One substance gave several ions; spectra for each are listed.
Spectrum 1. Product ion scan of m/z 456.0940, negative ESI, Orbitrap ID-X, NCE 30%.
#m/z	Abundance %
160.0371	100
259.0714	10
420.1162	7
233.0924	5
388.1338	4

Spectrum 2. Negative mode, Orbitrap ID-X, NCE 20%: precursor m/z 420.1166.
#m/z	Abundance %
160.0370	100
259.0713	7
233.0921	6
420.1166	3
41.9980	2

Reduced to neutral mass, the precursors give 421.1246 from 456.0940 as [M+Cl]-; 421.1239 from 420.1166 as [M-H]-.
- Proposed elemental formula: C20H18F3N3O4
- Identify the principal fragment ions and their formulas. from the [M+Cl]- precursor, 420.1162 C20H17F3N3O4-
- What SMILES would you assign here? O=C(NCC1CC(=O)N(c2ccc3c(c2)OCO3)C1)Nc1cccc(C(F)(F)F)c1
